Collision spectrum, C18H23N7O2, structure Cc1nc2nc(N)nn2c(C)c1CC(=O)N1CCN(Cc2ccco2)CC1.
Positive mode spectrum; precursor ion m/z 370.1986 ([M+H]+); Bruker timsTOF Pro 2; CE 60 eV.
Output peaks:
81.034 : 7 C5H5O+; 94.066 : 27 C6H8N+; 107.061 : 7 C6H7N2+; 121.077 : 6 C7H9N2+; 134.071 : 6; 135.080 : 6 C9H11O+; 163.086 : 4 C9H11N2O+; 176.094 : 84 C8H10N5+; 177.101 : 100 C10H13N2O+; 191.105 : 5 C8H11N6+; 204.089 : 64 C9H10N5O+; 217.085 : 4 C9H9N6O+; 245.115 : 5 C11H13N6O+; 261.147 : 6 C12H17N6O+
